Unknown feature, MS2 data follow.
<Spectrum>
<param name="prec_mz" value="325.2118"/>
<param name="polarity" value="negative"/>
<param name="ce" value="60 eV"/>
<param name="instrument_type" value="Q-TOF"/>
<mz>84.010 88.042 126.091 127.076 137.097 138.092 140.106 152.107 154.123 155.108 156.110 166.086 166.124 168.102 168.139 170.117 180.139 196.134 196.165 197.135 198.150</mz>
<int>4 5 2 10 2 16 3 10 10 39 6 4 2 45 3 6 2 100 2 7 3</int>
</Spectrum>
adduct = [M-H]-
formula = C17H30N2O4
groups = carboxylic acid; amide; tertiary amine; morpholine
smiles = CC(C)CC1(C(=O)N2CCOC(CN(C)CC(=O)O)C2)CCC1
